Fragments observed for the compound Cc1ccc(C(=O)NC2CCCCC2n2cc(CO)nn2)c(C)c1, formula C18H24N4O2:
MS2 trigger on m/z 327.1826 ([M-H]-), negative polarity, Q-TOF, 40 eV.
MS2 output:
m/e        Abundance  label
--------------------------------
106.0540   0.045      C6H6N2-
130.0630   0.039
137.1084   0.253
147.0928   0.125      C9H11N2-
148.0773   0.046      C9H10NO-
149.1091   1.000      C9H13N2-
163.0879   0.038      C9H11N2O-
172.0777   0.137      C11H10NO-
173.0703   0.085
241.1711   0.073
251.1533   0.073
251.1574   0.042
253.1352   0.606
253.1685   0.111
Collision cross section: 184.0
